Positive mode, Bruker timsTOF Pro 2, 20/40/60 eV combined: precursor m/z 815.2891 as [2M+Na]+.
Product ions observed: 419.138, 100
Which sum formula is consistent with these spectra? C22H21FN2O4.
